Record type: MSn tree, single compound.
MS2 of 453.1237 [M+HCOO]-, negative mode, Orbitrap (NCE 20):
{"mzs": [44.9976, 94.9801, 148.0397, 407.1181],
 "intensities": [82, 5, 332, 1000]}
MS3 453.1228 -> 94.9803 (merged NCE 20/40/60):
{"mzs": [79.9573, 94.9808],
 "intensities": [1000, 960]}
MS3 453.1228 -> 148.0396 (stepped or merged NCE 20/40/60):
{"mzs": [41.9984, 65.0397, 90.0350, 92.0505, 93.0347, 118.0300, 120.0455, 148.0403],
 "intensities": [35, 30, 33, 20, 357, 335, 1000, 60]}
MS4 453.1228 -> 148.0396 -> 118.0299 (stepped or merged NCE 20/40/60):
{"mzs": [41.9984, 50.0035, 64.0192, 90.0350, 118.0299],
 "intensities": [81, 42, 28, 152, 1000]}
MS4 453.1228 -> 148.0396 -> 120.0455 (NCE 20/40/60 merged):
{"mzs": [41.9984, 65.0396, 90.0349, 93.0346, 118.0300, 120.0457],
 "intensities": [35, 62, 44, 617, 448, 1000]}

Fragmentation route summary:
C22H21N4O5S- -(C14H15N3O3S)-> C8H6NO2- -(CH2O)-> C7H4NO-
C22H21N4O5S- -(C14H15N3O3S)-> C8H6NO2- -(CO)-> C7H6NO-
Formula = C21H20N4O3S
Smiles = O=C(Cn1c(=O)oc2ccccc21)NCCn1nc(-c2cccs2)cc1C1CC1
